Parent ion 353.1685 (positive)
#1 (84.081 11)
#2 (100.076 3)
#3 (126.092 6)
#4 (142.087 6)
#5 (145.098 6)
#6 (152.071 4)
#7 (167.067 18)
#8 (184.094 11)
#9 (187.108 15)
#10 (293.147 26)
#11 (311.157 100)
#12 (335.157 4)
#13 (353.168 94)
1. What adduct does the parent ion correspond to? [M+H]+
2. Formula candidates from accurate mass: C13H20N8O4 (+1.3 ppm), C18H22F2N2O3 (+3.9 ppm), C20H29ClOS (-4.4 ppm), C14H26F5O2P (+6.1 ppm); 57 CHNOPSFCl formulas within 10 ppm
3. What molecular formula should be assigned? C18H22F2N2O3
4. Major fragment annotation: 311.157 C16H21F2N2O2+, 293.147 C16H19F2N2O+, 187.108 C8H15N2O3+, 184.094 C10H12F2N+, 167.067 C10H9F2+, 145.098 C6H13N2O2+, 142.087 C7H12NO2+, 84.081 C5H10N+
5. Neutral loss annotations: C2H2O (ketene) to 311.157
6. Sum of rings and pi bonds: 8
7. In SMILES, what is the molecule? CC(=O)N1CCCC(O)(C(=O)NCC2(c3ccc(F)cc3F)CC2)C1
8. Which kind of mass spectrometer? Bruker timsTOF Pro 2
9. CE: 20 eV
10. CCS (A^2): 177.4
